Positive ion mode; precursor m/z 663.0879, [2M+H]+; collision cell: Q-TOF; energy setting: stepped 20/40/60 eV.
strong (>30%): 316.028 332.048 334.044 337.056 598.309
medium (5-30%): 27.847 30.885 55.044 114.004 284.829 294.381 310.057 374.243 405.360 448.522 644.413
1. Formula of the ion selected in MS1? C24H29Cl2N6O8S2+
2. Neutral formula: C12H14ClN3O4S
3. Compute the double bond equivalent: 7
4. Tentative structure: Nc1ncc(Cl)cc1S(=O)(=O)N1C2CCC1C(C(=O)O)C2
5. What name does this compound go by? 7-[(2-amino-5-chloropyridin-3-yl)sulfonyl]-7-azabicyclo[2.2.1]heptane-2-carboxylic acid
